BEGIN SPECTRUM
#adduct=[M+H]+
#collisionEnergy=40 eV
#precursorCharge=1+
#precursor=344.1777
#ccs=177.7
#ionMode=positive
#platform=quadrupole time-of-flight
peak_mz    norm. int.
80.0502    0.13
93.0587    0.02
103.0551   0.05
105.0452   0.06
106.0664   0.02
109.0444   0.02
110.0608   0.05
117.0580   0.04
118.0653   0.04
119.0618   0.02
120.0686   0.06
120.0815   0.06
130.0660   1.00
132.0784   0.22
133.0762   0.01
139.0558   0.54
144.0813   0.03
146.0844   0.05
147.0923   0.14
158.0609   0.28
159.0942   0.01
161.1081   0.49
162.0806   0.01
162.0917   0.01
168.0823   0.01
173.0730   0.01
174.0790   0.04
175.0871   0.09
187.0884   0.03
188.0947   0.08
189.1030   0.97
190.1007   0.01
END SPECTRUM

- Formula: C19H22FN3O2
- Identify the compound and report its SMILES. COc1cccc(CNCC2CC(=O)N(C)C2c2ccncc2)c1F
- Putative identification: (4S,5R)-4-({[(2-fluoro-3-methoxyphenyl)methyl]amino}methyl)-1-methyl-5-(pyridin-4-yl)pyrrolidin-2-one
